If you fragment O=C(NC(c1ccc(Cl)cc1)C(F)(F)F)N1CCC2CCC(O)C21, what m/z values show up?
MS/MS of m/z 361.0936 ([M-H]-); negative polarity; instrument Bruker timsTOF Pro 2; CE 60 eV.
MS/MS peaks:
# mz | abundance
68.995 | 88.1
111.001 | 26.7
122.060 | 30.1
124.077 | 89.3
134.061 | 36.7
136.078 | 63.3
150.013 | 27.2
178.012 | 30.1
182.006 | 27.8
189.993 | 63.1
192.009 | 28.7
193.017 | 52.1
210.000 | 87.3
213.989 | 98.0
245.048 | 100.0
273.044 | 28.0
Ion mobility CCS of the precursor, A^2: 179.6
